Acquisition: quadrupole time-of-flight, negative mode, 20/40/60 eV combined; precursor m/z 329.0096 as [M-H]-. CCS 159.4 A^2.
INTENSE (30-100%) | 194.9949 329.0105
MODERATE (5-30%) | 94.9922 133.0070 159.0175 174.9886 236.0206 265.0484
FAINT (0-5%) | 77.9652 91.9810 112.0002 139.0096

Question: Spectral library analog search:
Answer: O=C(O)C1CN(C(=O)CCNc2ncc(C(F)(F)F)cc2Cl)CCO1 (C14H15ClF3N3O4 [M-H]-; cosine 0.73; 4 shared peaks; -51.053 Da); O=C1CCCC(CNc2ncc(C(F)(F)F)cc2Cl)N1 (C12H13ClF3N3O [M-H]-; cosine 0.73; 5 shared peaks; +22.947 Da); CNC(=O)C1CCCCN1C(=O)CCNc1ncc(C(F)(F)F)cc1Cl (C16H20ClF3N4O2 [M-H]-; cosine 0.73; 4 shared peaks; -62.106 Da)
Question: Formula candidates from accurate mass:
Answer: C9H10ClF3N4O2S (+1.1 ppm), C9H15O9PS (-1.7 ppm), C7H6F4N6O3S (+3.2 ppm), C12H9ClF2N4OS (+4.6 ppm), C11H17Cl2O5P (-6.6 ppm); 116 CHNOPSFCl formulas within 10 ppm
Question: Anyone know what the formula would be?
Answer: C9H10ClF3N4O2S
Question: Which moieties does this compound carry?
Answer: sulfonamide, pyridine, trifluoromethyl, aryl chloride
Question: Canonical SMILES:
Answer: NS(=O)(=O)NC1CN(c2ncc(C(F)(F)F)cc2Cl)C1
Question: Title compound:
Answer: N-{1-[3-chloro-5-(trifluoromethyl)pyridin-2-yl]azetidin-3-yl}aminosulfonamide
